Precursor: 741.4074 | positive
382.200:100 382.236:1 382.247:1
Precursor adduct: [2M+Na]+
Formula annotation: C21H29NO4
Determine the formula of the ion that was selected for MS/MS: C42H58N2NaO8+
Instrument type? Bruker timsTOF Pro 2
Energy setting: 60 eV
CCS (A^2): 279.2
